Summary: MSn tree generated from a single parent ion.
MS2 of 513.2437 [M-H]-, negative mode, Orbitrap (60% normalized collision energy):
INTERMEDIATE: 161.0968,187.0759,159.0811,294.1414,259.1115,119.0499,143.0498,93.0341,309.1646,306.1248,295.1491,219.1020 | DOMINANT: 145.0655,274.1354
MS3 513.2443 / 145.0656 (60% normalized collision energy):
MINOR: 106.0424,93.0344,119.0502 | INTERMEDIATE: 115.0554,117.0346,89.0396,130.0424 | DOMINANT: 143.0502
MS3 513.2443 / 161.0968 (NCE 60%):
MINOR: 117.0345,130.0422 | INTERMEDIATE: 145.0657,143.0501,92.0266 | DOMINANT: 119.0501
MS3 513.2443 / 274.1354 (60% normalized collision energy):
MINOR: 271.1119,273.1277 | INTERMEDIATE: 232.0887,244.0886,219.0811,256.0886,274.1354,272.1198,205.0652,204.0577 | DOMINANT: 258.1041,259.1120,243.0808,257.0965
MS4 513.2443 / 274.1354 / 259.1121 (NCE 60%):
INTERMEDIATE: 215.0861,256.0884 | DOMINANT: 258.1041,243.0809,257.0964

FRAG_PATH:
C33H34FO4-, minus C23H25FO3 gives C10H9O-
C33H34FO4-, minus C22H21FO3 gives C11H13O-
C33H34FO4-, minus C13H16FO3 gives C20H18O-, minus CH3 gives C19H15O-
1. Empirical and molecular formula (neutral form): C33H35FO4
2. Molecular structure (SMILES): COc1ccc(F)c(-c2ccc(COc3cccc(C(CC(=O)O)C4CC4)c3)cc2C2=CCCC2(C)C)c1
